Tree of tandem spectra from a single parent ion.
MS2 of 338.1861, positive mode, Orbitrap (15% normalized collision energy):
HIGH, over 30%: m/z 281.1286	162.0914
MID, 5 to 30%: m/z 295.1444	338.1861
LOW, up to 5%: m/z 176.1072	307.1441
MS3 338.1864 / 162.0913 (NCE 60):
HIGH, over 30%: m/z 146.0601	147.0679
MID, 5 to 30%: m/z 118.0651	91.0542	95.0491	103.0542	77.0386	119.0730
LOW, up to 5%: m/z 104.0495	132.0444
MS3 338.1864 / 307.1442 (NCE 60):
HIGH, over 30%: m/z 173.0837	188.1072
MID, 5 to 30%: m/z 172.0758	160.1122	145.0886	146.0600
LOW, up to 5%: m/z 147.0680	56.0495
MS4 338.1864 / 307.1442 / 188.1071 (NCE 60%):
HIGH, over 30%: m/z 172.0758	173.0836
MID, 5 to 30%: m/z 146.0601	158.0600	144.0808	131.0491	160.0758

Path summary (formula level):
C20H24N3O2+, minus C10H12N2O gives C10H12NO+
C20H24N3O2+, minus CH5N gives C19H19N2O2+, minus C7H5NO gives C12H14NO+
{"adduct": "[M+H]+", "formula": "C20H23N3O2", "class": "Organoheterocyclic compounds > Indoles and derivatives > Pyrroloindoles", "smiles": "CN1CCC2(C)c3cc(OC(=O)Nc4ccccc4)ccc3N(C)C12", "name": "Phenserine"}
